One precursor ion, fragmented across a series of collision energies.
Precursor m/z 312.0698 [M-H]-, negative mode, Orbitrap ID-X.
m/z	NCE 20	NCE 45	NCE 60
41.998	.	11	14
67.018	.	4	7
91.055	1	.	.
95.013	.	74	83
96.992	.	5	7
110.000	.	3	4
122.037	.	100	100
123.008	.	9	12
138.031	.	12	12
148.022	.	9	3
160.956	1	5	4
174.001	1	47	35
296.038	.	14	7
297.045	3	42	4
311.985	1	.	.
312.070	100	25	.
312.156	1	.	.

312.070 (C17H14NO3S-) is most intense at low collision energy but is overtaken by 122.037 (C7H6O2-) at high collision energy.
Question: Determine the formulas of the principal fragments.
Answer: 297.045 C16H11NO3S-; 296.038 C16H10NO3S-; 174.001 C9H4NOS-; 122.037 C7H6O2-; 41.998 CNO-
Question: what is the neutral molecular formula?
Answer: C17H15NO3S
Question: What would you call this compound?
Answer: N-(1-benzothiophen-5-yl)-3,5-dimethoxybenzamide
Question: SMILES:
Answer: COc1cc(OC)cc(C(=O)Nc2ccc3sccc3c2)c1
